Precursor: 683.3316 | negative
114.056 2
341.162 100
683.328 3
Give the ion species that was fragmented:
[2M-H]-
So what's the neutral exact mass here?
342.1692
Molecular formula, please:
C18H22N4O3
Which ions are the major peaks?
341.162 C18H21N4O3-
Ring/double-bond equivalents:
10
Groups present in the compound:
carboxylic acid, urea, benzene ring, pyrazole
Suggested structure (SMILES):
C1(NC(=O)Nc2cnn(-c3ccccc3C)c2CC)CC(C(=O)O)C1
Which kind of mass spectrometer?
Bruker timsTOF Pro 2
Collision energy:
20 eV
CCS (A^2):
262.7
